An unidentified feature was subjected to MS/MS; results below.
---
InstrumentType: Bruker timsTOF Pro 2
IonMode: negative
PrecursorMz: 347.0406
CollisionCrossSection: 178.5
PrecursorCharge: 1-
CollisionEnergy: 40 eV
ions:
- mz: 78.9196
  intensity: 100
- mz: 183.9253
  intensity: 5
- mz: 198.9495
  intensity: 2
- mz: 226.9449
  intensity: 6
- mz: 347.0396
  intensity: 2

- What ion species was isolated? [M-H]-
- What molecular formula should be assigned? C16H17BrN2O2
- Which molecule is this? N-(5-bromo-1-methyl-6-oxo-1,6-dihydropyridin-3-yl)-2-methyl-2-phenylpropanamide
- SMILES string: Cn1cc(NC(=O)C(C)(C)c2ccccc2)cc(Br)c1=O
